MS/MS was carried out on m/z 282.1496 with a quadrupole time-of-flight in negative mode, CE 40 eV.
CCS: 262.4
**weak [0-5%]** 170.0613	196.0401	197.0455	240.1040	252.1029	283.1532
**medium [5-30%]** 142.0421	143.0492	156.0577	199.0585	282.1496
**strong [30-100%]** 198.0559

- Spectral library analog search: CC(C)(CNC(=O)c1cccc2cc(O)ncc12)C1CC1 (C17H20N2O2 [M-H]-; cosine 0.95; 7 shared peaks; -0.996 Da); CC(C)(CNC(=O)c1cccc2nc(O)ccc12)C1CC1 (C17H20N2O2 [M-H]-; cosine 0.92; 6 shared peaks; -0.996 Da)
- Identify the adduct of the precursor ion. [M-H]-
- Possible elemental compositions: C18H21NO2 (-1.2 ppm), C9H23FN5O2P (-1.6 ppm), C13H21F4NO (+3.4 ppm), C11H18FN7O (+4.2 ppm), C14H17N7 (+8.2 ppm); 20 CHNOPSFCl formulas within 10 ppm
- Provide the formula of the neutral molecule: C18H21NO2
- Annotated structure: CC(C)(CNC(=O)c1cccc2cc(O)ccc12)C1CC1
